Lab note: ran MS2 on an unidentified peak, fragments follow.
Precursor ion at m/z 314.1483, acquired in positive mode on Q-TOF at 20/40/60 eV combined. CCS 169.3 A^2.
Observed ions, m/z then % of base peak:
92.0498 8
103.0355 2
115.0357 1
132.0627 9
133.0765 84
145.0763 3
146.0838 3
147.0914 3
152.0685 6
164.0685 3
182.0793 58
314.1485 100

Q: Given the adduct [M+H]+, what is the neutral mass? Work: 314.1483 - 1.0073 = 313.1410 Da.
Searched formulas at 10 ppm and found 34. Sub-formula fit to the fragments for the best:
C10H16FN9O2 -0.2 ppm, 98%
C11H20N7O2P -1.9 ppm, 98%
C12H20ClN7O -2.4 ppm, 98%
C15H18F3N3O +2.6 ppm, 100%
C13H15N9O +3.4 ppm, 98%
The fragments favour C15H18F3N3O (+2.6 ppm; RDBE 7).
Identify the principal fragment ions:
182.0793 C7H11F3NO+, loss of C8H8N2
152.0685 C6H9F3N+, loss of C9H10N2O
146.0838 C9H10N2+, loss of C6H9F3NO
133.0765 C8H9N2+, loss of C7H10F3NO
132.0627 C6H8F2N+, loss of C9H11FN2O
92.0498 C6H6N+, loss of C9H13F3N2O
The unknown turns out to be 1-({6-methylimidazo[1,2-a]pyridin-3-yl}methyl)-4-(trifluoromethyl)piperidin-4-ol; its formula is C15H18F3N3O and its SMILES is FC(F)(F)C1(O)CCN(Cc2cnc3ccc(C)cn23)CC1.
